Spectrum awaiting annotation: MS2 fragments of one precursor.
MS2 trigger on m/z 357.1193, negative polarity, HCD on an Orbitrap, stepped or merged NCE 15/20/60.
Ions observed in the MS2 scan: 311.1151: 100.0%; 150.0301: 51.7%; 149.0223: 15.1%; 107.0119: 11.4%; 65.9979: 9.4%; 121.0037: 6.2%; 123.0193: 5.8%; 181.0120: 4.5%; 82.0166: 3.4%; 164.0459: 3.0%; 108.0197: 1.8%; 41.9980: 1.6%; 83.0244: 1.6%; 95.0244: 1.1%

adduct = [M+HCOO]-
formula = C16H16N4O3
name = N-(4-ETHYLPHENYL)-2-{3-METHYL-4-OXO-4H,5H-[1,2]OXAZOLO[5,4-D]PYRIMIDIN-5-YL}ACETAMIDE
smiles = CCc1ccc(NC(=O)Cn2cnc3onc(C)c3c2=O)cc1
